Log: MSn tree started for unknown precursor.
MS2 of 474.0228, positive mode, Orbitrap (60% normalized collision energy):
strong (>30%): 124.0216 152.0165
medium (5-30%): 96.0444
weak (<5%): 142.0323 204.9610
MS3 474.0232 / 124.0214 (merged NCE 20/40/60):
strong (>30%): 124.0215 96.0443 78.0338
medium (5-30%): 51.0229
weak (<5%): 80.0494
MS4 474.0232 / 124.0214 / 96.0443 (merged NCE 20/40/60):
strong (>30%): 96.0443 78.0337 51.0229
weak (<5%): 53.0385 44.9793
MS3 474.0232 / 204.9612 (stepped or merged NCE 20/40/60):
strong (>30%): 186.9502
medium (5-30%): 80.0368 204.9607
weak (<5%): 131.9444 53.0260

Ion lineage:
C19H17BrN5O3S+, minus C13H11BrN4O3 gives C6H6NS+
C19H17BrN5O3S+, minus C14H11N3OS gives C5H6BrN2O2+
Adduct: [M+H]+
Formula: C19H16BrN5O3S
Smiles: C(Sc1ccccn1)C(=O)NN=Cc1cccc(OC(=O)c2c(Br)cnn2C)c1
